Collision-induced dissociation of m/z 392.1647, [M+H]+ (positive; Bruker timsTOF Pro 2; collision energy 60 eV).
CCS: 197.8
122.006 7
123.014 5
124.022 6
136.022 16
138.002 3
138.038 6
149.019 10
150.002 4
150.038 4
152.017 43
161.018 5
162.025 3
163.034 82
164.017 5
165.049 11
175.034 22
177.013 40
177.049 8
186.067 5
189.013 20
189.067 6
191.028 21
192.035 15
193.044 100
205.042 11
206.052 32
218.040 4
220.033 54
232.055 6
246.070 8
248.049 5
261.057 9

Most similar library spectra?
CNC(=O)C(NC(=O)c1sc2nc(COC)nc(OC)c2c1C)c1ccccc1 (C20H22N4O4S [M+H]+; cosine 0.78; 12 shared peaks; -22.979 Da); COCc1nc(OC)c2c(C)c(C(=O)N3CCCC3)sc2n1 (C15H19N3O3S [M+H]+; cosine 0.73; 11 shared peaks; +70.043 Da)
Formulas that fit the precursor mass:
C19H25N3O4S (+2.2 ppm), C19H26ClN5S (-5.9 ppm), C17H24F3N3O2S (+8.4 ppm); 105 CHNOPSFCl formulas within 10 ppm
Which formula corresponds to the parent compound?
C19H25N3O4S
Structural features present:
amide, methoxy, morpholine, thiophene, pyrimidine
Resolved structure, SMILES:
COCc1nc(OC)c2c(C)c(C(=O)N3CCOC4(CCCC4)C3)sc2n1
